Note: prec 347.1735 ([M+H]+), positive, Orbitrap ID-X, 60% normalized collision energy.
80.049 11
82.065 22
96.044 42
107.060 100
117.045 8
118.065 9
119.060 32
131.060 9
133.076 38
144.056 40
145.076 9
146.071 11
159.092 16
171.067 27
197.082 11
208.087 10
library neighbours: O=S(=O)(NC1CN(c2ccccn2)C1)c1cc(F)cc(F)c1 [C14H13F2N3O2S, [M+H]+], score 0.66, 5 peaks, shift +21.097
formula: C18H18N8
groups: benzene ring, pyridine, pyrrolidine
smiles: c1ccc(NCC2CCN(c3nc4ccccc4n4nnnc34)C2)nc1
